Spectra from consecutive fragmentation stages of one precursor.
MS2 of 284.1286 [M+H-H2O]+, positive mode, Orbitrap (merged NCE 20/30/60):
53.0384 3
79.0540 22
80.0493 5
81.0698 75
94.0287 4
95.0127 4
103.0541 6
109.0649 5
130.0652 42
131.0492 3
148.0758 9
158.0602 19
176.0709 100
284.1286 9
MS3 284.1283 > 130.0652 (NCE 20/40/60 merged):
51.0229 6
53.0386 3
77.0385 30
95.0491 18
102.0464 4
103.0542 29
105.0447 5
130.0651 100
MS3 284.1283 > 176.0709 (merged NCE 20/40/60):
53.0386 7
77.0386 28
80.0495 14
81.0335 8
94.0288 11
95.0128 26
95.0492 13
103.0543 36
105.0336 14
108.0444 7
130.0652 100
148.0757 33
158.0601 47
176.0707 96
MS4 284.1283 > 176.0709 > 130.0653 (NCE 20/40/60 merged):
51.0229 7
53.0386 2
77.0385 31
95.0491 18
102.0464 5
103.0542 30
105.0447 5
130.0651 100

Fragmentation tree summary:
C17H18NO3+ -(C8H10O3)-> C9H8N+
C17H18NO3+ -(C7H8O)-> C10H10NO2+ -(CH2O2)-> C9H8N+
FORMULA	C17H19NO4
SMILES	c1(C(O)CNC(=O)C2CC=CCC2)ccc(-c2ccco2)o1
